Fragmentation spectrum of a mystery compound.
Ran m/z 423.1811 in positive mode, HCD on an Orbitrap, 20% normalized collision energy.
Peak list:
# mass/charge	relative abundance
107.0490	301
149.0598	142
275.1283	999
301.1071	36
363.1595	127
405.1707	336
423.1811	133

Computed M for [M+H]+: 423.1811 - 1.0073 = 422.1738
Considering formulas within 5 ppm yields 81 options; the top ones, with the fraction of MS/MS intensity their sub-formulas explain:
C16H20F2N10O2 -0.1 ppm, 100%
C18H26N6O4S +0.5 ppm, 100%
C22H27FO7 -0.6 ppm, 100%
C25H26O6 +2.1 ppm, 100%
Candidate C25H26O6 preferred (+2.1 ppm, RDBE 13); candidates such as C22H27FO7 achieve the same coverage only with more heteroatom kinds.
Sub-formulas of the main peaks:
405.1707 C25H25O5+, loss of water (H2O)
363.1595 C23H23O4+, loss of acetic acid (C2H4O2)
301.1071 C17H17O5+, loss of C8H10O
275.1283 C16H19O4+, loss of C9H8O2
149.0598 C9H9O2+, loss of C16H18O4
Fragments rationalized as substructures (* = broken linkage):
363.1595 *C(c1ccccc1)c1c2c(c(O)c3c1OC(C)C(C)C3=O)C=CC(C)(C)O2
275.1283 *c1c2c(c(O)c3c1OC(C)C(C)C3=O)C=CC(C)(C)O2
149.0598 *C(CC(=O)O)c1ccccc1
Record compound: 3-[(7S,8S)-5-hydroxy-2,2,7,8-tetramethyl-6-oxo-7,8-dihydropyrano[3,2-g]chromen-10-yl]-3-phenylpropanoic acid [C25H26O6] c1cccc(C(CC(=O)O)c2c3c(c(O)c4c2OC(C)C(C)C4=O)C=CC(C)(C)O3)c1
NP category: Shikimates and Phenylpropanoids > Coumarins
In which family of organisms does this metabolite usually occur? Calophyllaceae
